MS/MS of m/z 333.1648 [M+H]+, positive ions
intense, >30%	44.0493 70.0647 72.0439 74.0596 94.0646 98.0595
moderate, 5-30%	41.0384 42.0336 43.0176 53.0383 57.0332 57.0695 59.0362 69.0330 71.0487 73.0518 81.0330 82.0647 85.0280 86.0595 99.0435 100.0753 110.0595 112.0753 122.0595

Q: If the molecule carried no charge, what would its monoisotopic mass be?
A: 332.1584
Q: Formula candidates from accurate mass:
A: C15H23ClF2N4 (-1.2 ppm), C14H24N2O7 (-2.5 ppm), C11H24N8S2 (+3.0 ppm), C18H21F5 (+3.6 ppm); 26 CHNOPSFCl formulas within 5 ppm
Q: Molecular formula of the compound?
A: C14H24N2O7
Q: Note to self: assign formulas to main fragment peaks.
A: 122.0595 C7H8NO+, 112.0753 C6H10NO+, 98.0595 C5H8NO+, 94.0646 C6H8N+, 74.0596 C3H8NO+, 72.0439 C3H6NO+, 70.0647 C4H8N+, 44.0493 C2H6N+
Q: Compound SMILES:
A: CNC1C(O)C(NC)C2OC3(O)C(=O)CC(C)OC3OC2C1O
Q: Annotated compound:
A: Spectinomycin
Q: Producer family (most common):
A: Streptomycetaceae
Q: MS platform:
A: Orbitrap ID-X
Q: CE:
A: NCE 60
